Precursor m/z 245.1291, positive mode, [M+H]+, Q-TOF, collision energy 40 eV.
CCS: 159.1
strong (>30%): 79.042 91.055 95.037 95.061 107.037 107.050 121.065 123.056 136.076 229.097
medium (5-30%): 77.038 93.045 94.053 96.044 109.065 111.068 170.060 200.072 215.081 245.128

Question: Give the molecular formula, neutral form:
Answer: C14H16N2O2
Question: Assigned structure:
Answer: COc1cccc(CNc2cnccc2OC)c1
